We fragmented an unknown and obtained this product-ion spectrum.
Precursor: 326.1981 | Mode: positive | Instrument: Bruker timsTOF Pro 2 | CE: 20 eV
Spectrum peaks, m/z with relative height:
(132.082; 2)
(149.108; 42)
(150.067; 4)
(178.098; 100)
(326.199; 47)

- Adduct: [M+H]+
- Chemical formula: C18H23N5O
- Structure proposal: C1(c2cc(NC(=O)N(Cc3cccnc3)C3CC3)n(C)n2)CCC1
